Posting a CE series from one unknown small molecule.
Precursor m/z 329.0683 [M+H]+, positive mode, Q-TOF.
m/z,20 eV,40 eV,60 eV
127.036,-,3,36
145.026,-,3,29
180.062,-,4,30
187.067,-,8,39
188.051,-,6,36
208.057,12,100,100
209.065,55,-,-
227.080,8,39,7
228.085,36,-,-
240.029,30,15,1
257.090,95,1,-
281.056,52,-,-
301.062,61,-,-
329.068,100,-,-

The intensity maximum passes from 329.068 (C13H12F3N4OS+) at low energy to 208.057 (C11H8F2NO+) at high energy.
1. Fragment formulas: 240.029 C11H8F2NOS+; 208.057 C11H8F2NO+; 188.051 C11H7FNO+; 180.062 C10H8F2N+; 145.026 C7H4F3+; 127.036 C7H5F2+
2. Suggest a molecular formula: C13H11F3N4OS
3. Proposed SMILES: O=C1C(Sc2cnn[nH]2)CCN1c1ccccc1C(F)(F)F
4. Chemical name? 3-(1H-1,2,3-triazol-5-ylsulfanyl)-1-[2-(trifluoromethyl)phenyl]pyrrolidin-2-one
